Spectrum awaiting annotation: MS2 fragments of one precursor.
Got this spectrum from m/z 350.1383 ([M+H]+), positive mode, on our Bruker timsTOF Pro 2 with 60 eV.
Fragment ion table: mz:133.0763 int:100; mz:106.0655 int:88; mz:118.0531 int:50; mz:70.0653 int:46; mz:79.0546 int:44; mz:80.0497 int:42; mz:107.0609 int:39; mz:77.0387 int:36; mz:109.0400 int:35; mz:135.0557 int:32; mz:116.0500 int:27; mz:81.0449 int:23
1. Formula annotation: C16H20ClN5O2
2. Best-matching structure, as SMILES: O1CCC(c2n[nH]cc2C(=O)N2CCC(n3cc(Cl)cn3)C2)CC1
